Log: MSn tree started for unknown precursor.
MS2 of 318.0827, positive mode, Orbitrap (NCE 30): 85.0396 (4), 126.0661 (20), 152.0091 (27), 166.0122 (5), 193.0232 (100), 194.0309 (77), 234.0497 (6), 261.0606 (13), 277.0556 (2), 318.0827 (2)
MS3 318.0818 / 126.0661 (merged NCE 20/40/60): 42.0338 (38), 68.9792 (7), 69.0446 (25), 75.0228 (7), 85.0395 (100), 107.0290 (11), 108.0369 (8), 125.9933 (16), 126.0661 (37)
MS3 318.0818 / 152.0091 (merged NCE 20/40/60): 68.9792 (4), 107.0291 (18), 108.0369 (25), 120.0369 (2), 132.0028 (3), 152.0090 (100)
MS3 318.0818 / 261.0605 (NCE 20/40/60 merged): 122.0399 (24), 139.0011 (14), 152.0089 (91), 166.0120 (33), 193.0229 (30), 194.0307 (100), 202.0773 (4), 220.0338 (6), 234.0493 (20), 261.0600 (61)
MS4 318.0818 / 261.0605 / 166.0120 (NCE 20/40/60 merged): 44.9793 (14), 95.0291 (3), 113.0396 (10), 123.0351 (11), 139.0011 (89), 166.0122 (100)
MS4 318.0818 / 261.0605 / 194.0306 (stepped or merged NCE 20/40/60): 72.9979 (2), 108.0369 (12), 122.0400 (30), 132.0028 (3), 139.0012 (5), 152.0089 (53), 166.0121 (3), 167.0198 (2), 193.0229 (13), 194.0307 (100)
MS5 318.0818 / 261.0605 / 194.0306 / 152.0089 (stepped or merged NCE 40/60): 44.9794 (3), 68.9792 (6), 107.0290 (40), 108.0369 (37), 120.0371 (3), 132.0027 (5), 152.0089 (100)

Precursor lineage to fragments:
C14H13FN5OS+, minus C9H5FN2S gives C5H8N3O+
Q: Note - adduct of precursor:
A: [M+H]+
Q: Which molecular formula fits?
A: C14H12FN5OS
Q: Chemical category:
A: Organoheterocyclic compounds > Azoles > Thiazoles
Q: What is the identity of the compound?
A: N-[4-(4-Fluoro-phenyl)-3H-thiazol-2-ylidene]-N'-[1-(4-methyl-furazan-3-yl)-ethylidene]-hydrazine
Q: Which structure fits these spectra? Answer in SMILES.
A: CC(=NNc1nc(-c2ccc(F)cc2)cs1)c1nonc1C
